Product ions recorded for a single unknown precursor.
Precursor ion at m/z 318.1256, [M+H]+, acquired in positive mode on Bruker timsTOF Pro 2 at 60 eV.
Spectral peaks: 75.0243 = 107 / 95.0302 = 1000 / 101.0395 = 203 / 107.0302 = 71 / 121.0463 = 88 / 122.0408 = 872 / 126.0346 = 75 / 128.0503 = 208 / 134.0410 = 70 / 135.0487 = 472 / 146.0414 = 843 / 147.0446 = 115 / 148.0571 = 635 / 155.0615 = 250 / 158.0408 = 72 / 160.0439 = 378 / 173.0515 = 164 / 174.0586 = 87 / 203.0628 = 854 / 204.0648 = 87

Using [M+H]+, the arithmetic 318.1256 - 1.0073 gives 317.1183 Da for M.
51 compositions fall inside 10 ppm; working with C16H16FN3O3 (+2.4 ppm; RDBE 10).
Peak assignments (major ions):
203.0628 C11H8FN2O+, loss of C5H9NO2
173.0515 C10H6FN2+, loss of C6H11NO3
160.0439 C9H5FN2+, loss of C7H12NO3
146.0414 C9H5FN+, loss of C7H12N2O3
95.0302 C6H4F+, loss of C10H13N3O3
Which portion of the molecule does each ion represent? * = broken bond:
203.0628 *C(=O)c1nn(-c2ccc(F)cc2)cc1C
173.0515 *c1nn(-c2ccc(F)cc2)cc1C
160.0439 *c1cn(-c2ccc(F)cc2)nc1*
95.0302 *c1ccc(F)cc1
Here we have 2-cyclopropyl-2-{[1-(4-fluorophenyl)-4-methyl-1H-pyrazol-3-yl]formamido}acetic acid, C16H16FN3O3, whose SMILES is Cc1cn(-c2ccc(F)cc2)nc1C(=O)NC(C(=O)O)C1CC1.
A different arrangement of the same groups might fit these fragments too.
